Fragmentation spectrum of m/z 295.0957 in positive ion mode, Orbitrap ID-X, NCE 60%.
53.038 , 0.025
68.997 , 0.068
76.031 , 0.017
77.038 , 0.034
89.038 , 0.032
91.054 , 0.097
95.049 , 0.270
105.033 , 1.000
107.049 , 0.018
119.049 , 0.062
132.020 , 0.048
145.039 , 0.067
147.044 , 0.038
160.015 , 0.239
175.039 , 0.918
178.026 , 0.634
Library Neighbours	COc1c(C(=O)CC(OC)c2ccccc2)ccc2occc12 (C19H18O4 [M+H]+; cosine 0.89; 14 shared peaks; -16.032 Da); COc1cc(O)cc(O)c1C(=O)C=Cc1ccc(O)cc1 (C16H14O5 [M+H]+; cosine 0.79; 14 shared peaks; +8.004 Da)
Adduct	[M+H]+
Neutral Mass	294.0892
Candidate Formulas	C18H14O4 (-2.7 ppm), C8H16Cl2N8 (+3.1 ppm), C9H13F3N6S (+3.3 ppm); 24 CHNOPSFCl formulas within 5 ppm
Formula	C18H14O4
Rdbe	12
Np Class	Shikimates and Phenylpropanoids > Flavonoids > Chalcones
Smiles	COc1c(C(=O)CC(=O)c2ccccc2)ccc2occc12
Name	Pongamol
Main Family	Fabaceae
